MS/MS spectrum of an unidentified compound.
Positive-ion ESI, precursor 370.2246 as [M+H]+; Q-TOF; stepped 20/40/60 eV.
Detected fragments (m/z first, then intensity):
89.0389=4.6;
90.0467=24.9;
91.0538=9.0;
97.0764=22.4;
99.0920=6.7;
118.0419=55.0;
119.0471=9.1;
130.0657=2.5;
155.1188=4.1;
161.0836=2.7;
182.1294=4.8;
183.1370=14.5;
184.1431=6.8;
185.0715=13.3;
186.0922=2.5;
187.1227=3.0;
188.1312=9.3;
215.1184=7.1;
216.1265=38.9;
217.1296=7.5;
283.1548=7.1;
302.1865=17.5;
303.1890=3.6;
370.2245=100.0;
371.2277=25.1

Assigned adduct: [M+H]+. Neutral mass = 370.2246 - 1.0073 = 369.2173 Da.
34 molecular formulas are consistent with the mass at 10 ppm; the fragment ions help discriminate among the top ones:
C12H29ClFN9O +1.5 ppm, 71%
C11H29FN9O2P +2.0 ppm, 81%
C20H27N5O2 +2.3 ppm, 83%
C15H28ClN9 +4.6 ppm, 75%
C13H32N5O5P +8.7 ppm, 71%
Final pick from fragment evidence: C20H27N5O2, at +2.3 ppm, RDBE 10.
Explaining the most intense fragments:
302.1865 C17H24N3O2+, loss of C3H4N2
283.1548 C16H19N4O+, loss of C4H9NO
215.1184 C13H15N2O+, loss of C7H13N3O
188.1312 C12H16N2+, loss of C8H12N3O2
185.0715 C11H9N2O+, loss of C9H19N3O
182.1294 C9H16N3O+, loss of C11H12N2O
99.0920 C5H11N2+, loss of C15H17N3O2
97.0764 C5H9N2+, loss of C15H19N3O2
90.0467 C7H6+, loss of C13H22N5O2
Each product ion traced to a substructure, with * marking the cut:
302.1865 *Cc1ccc(C(=O)N2CCN(CC(=O)NC(C)C)CC2)cc1
283.1548 *CN1CCN(C(=O)c2ccc(Cn3ccnc3)cc2)CC1
215.1184 *Cc1ccc(C(=O)N2CCN(C*)CC2)cc1
185.0715 *C(=O)c1ccc(Cn2ccnc2)cc1
The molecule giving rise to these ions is CC(C)NC(=O)CN1CCN(C(=O)c2ccc(Cn3ccnc3)cc2)CC1 (C20H27N5O2).
